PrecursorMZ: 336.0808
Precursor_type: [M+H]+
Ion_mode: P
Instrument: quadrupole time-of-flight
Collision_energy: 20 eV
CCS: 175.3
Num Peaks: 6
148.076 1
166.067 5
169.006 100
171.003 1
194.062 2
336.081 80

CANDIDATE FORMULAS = C10H21Cl2FN3O2P (+0.8 ppm), C15H14FN3O3S (-1.4 ppm), C17H15ClFNO3 (+3.2 ppm), C8H19FN3O6PS (+5.7 ppm), C12H16Cl2FN5O (+5.8 ppm); 90 CHNOPSFCl formulas within 10 ppm
FORMULA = C17H15ClFNO3
NAME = 4-(3-chloro-4-methoxybenzoyl)-7-fluoro-2-methyl-3,4-dihydro-2H-1,4-benzoxazine
SMILES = COc1ccc(C(=O)N2CC(C)Oc3cc(F)ccc32)cc1Cl
